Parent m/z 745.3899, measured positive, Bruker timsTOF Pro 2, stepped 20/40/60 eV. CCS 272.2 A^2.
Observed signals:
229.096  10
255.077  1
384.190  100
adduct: [2M+Na]+
formula: C19H27N3O4
smiles: COC(=O)c1ccc(CNC(=O)NC2CCCCC2OC)nc1C1CC1
